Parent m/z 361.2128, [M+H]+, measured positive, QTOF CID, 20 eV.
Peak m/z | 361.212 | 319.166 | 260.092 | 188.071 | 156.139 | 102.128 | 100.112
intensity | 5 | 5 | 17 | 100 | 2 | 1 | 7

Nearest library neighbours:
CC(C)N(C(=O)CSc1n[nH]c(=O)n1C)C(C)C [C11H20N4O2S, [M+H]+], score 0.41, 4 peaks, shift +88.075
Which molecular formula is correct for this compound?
C20H28N2O4
Which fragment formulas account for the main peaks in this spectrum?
319.166 C17H23N2O4+; 260.092 C14H14NO4+; 188.071 C11H10NO2+; 100.112 C6H14N+
How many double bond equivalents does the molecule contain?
8
Inferred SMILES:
CC(OC(=O)c1cccc(N2CCCC2=O)c1)C(=O)N(C(C)C)C(C)C
Q: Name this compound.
1-[bis(propan-2-yl)carbamoyl]ethyl 3-(2-oxopyrrolidin-1-yl)benzoate
